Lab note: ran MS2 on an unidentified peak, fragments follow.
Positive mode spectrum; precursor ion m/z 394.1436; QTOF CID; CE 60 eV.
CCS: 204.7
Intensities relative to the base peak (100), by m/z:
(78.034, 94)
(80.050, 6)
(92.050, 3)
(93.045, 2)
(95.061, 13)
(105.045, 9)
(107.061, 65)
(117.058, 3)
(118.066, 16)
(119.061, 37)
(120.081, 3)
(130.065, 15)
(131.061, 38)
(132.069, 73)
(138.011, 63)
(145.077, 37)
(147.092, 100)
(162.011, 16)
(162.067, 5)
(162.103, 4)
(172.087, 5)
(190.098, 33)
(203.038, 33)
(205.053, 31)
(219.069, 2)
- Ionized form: [M+H]+
- Assign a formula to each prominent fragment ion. 147.092 C9H11N2+; 132.069 C8H8N2+; 78.034 C5H4N+
- What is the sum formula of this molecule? C21H20ClN5O
- Number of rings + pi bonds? 14
- Best-matching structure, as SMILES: Cc1cc(C(=O)NC2CCN(c3ccccn3)C2)nc(-c2ccc(Cl)cc2)n1
